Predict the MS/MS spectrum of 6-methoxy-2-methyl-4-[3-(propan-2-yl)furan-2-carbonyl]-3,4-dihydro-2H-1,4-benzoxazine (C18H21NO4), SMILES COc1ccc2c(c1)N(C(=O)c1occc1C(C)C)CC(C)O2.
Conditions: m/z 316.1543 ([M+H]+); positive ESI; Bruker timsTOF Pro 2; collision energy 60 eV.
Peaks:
109.0289=1.000 <C6H5O2+>
91.0546=0.736 <C7H7+>
79.0543=0.572 <C6H7+>
163.0632=0.516 <C9H9NO2+>
77.0387=0.423 <C6H5+>
150.0553=0.320 <C8H8NO2+>
81.0700=0.315 <C6H9+>
95.0494=0.212 <C6H7O+>
109.0652=0.208 <C7H9O+>
135.0320=0.204 <C7H5NO2+>
137.0604=0.180 <C8H9O2+>
148.0398=0.180 <C8H6NO2+>
81.0335=0.178 <C5H5O+>
135.0683=0.157 <C8H9NO+>
123.0446=0.148 <C7H7O2+>
119.0493=0.131 <C8H7O+>
CCS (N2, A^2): 175.3
